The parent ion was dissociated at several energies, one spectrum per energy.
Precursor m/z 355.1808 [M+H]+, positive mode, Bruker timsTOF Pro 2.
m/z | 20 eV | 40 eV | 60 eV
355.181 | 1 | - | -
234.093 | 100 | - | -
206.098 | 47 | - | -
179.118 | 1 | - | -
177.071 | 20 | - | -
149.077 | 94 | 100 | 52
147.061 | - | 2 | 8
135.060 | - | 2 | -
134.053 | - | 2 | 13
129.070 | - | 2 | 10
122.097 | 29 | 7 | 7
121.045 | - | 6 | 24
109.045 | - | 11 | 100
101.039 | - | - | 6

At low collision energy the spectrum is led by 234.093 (C13H13FNO2+); at high energy, 109.045 (C7H6F+) takes over.
1. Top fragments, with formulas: 234.093 C13H13FNO2+, 206.098 C12H13FNO+, 177.071 C11H10FO+, 149.077 C10H10F+, 134.053 C9H7F+, 122.097 C8H12N+, 121.045 C8H6F+, 109.045 C7H6F+
2. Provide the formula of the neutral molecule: C21H23FN2O2
3. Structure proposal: Cc1cccc(C)c1NC(=O)CNC(=O)C1(c2cccc(F)c2)CCC1
